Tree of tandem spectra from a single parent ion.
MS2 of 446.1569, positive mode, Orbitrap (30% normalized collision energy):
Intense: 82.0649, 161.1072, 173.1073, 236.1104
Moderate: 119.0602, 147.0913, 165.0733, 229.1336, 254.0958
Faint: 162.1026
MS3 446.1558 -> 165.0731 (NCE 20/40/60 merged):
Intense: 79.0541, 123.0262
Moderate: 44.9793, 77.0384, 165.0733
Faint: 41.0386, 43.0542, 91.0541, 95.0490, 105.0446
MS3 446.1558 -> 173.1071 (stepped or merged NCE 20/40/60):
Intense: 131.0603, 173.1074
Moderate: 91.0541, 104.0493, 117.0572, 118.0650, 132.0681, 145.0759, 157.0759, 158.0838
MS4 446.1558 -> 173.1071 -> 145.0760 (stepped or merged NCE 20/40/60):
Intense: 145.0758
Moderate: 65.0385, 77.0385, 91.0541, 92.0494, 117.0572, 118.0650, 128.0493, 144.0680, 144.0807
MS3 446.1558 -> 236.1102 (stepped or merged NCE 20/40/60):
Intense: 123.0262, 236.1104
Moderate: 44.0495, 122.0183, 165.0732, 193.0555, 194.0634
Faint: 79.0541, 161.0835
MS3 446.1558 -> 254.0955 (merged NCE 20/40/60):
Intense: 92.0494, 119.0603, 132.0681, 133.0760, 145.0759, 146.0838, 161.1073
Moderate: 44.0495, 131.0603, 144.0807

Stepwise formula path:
C22H28N3O3S2+ -(C12H15N3O3S)-> C10H13S+
C22H28N3O3S2+ -(C11H15NO3S2)-> C11H13N2+ -(C2H4)-> C9H9N2+
C22H28N3O3S2+ -(C9H10N2O2S)-> C13H18NOS+
C22H28N3O3S2+ -(C11H12OS)-> C11H16N3O2S+
1. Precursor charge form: [M+H]+
2. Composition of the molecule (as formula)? C22H27N3O3S2
3. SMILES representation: CC(C)Sc1ccc(CC(=O)NCCN2c3ccccc3N(C3CC3)S2(=O)=O)cc1
